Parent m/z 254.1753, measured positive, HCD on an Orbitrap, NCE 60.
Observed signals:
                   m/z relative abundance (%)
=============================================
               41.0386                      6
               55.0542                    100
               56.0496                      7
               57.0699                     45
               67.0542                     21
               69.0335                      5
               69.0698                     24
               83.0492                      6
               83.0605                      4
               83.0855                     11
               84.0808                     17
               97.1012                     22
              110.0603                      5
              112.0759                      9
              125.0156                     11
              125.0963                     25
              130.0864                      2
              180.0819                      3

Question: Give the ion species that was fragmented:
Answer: [M+H]+
Question: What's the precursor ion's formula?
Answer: C14H24NO3+
Question: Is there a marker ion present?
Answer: 84.0808 = tetrahydropyridinium (piperidine type); 57.0699 = butyl cation
Question: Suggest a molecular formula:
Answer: C14H23NO3
Question: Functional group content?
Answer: carboxylic acid, amide, piperidine
Question: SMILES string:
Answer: CC1(C)C(C(=O)N2CCC(C(=O)O)CC2)C1(C)C
